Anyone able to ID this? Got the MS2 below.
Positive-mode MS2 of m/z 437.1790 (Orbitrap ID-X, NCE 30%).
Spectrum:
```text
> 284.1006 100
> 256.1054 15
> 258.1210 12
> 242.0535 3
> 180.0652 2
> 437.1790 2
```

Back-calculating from [M+H]+, 437.1790 - 1.0073 yields a neutral mass of 436.1717 Da.
Of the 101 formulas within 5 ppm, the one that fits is C21H23F3N4O3 (-1.2 ppm, RDBE 11).
Key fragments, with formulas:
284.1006 C13H13F3N3O+, loss of C8H11NO2
258.1210 C12H15F3N3+, loss of C9H9NO3
256.1054 C12H13F3N3+, loss of C9H11NO3
Possible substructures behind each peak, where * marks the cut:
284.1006 *C(=O)N1CCC2CN(c3ccc(C(F)(F)F)cn3)CC21
258.1210 *N1CCC2CN(c3ccc(C(F)(F)F)cn3)CC21
256.1054 *N1CCC2CN(c3ccc(C(F)(F)F)cn3)CC21
Assigned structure c1(C(F)(F)F)ccc(N2CC3CCN(C(=O)Nc4cccc(OC)c4OC)C3C2)nc1; molecular formula C21H23F3N4O3.
